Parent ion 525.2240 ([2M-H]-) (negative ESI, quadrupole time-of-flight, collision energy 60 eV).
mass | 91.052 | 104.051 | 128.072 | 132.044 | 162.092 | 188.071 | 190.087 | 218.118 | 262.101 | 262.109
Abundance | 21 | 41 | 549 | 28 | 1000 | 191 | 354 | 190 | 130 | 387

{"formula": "C14H17NO4", "fragments": "262.109 C14H16NO4-; 190.087 C11H12NO2-; 188.071 C11H10NO2-; 162.092 C10H12NO-; 128.072 C6H10NO2-", "groups": "carboxylic acid; amide; benzene ring", "smiles": "CCOC1CC1C(=O)NCc1cccc(C(=O)O)c1", "name": "3-{[(2-ethoxycyclopropyl)formamido]methyl}benzoic acid"}
